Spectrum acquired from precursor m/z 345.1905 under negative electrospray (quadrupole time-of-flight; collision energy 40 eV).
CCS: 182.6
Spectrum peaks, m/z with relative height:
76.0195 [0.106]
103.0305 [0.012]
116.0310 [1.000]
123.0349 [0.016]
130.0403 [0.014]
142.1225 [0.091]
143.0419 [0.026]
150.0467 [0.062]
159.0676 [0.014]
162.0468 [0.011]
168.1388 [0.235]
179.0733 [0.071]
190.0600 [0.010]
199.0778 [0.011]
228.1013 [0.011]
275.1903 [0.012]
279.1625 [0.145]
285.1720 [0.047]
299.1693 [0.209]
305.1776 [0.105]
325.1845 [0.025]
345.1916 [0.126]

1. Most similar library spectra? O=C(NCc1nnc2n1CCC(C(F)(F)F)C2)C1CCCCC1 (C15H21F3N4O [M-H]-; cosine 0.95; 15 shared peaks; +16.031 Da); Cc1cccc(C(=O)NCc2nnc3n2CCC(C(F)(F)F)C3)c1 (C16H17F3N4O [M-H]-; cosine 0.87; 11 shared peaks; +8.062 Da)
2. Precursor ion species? [M-H]-
3. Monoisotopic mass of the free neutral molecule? 346.1980
4. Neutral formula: C16H25F3N4O
5. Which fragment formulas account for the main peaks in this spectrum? 305.1776 C16H22FN4O-; 299.1693 C14H21F2N4O-; 279.1625 C14H20FN4O-
6. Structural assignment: CCCCC(CC)C(=O)NCc1nnc2n1CCC(C(F)(F)F)C2
